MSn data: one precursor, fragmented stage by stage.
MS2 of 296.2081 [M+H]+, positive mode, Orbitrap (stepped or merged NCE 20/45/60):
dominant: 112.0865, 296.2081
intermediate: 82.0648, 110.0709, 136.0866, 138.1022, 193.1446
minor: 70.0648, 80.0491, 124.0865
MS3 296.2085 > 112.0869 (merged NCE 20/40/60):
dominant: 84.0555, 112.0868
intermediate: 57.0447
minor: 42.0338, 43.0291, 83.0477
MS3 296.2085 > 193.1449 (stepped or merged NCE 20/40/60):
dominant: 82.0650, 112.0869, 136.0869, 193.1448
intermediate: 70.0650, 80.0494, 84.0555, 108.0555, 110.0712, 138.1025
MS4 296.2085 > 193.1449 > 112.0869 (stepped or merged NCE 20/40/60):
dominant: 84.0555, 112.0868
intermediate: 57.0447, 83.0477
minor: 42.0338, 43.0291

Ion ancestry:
C14H26N5O2+ -(C9H16N2O2)-> C5H10N3+
C14H26N5O2+ -(C4H9NO2)-> C10H17N4+ -(C5H7N)-> C5H10N3+
formula: C14H25N5O2
smiles: CCn1ccnc1N1CCN(CC(=O)NCCOC)CC1
